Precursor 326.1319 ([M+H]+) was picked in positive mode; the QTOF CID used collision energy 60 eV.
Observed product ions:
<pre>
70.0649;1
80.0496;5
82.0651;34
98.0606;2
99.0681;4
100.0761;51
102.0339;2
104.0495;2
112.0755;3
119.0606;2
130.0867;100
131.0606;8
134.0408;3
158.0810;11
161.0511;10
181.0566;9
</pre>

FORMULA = C15H17F2N3O3
SMILES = COC(=O)C1CC(O)CN1Cc1nc2ccccc2n1C(F)F
